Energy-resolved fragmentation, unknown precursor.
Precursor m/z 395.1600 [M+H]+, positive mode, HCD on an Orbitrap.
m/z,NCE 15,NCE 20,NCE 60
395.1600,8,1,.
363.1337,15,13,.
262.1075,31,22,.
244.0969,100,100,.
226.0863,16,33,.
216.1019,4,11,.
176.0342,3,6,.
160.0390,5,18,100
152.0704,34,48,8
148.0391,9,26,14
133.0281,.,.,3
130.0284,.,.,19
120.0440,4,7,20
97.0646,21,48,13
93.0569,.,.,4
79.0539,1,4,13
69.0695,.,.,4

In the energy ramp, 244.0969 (C14H14NO3+) starts as the base peak and 160.0390 (C9H6NO2+) ends as it.
- Give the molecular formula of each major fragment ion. 363.1337 C21H19N2O4+, 244.0969 C14H14NO3+, 226.0863 C14H12NO2+, 216.1019 C13H14NO2+, 160.0390 C9H6NO2+, 152.0704 C8H10NO2+, 148.0391 C8H6NO2+, 130.0284 C8H4NO+
- Which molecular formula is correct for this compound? C22H22N2O5
- What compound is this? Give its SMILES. COC(=O)c1ccc(NC(=O)CCCCCN2C(=O)c3ccccc3C2=O)cc1
